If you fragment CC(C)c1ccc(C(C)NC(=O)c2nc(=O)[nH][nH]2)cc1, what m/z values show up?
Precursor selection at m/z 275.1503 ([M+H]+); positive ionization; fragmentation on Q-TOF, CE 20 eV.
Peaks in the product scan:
# STRONG (>30%)
129.041 [C3H5N4O2+],147.117 [C11H15+]
# MEDIUM (5-30%)
112.014 [C3H2N3O2+],112.017
Ion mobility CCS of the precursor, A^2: 171.8
